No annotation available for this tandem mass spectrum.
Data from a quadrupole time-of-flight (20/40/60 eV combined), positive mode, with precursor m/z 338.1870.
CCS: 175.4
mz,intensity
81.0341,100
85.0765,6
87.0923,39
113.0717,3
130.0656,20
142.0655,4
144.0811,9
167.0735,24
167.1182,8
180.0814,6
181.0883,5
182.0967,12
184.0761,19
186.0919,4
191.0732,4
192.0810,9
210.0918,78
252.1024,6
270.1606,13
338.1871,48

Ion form [M+H]+; neutral M computed as 338.1870 - 1.0073 = 337.1797.
Tolerance 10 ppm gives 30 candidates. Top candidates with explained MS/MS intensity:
C11H25FN7O2P +1.7 ppm, 93%
C20H23N3O2 +2.1 ppm, 98%
C12H27N5O4S +4.0 ppm, 84%
C13H20FN9O +6.6 ppm, 96%
Candidate C20H23N3O2 preferred (+2.1 ppm, RDBE 11); candidates such as C13H20FN9O achieve the same coverage only with more heteroatom kinds.
With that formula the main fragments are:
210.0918 C14H12NO+, loss of C6H12N2O
184.0761 C12H10NO+, loss of C8H14N2O
130.0656 C9H8N+, loss of C11H16N2O2; indolylmethyl (quinolinium)
87.0923 C4H11N2+, loss of C16H13NO2
81.0341 C5H5O+, loss of C15H19N3O
Suggested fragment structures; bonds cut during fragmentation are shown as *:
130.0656 *Cc1c[nH]c2ccccc12
87.0923 *N1CCN(*)CC1
81.0341 *Cc1ccco1
Compound: 1-{4-[(furan-2-yl)methyl]piperazin-1-yl}-3-(1H-indol-3-yl)propan-1-one. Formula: C20H23N3O2. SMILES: O=C(CCc1c[nH]c2ccccc12)N1CCN(Cc2ccco2)CC1.
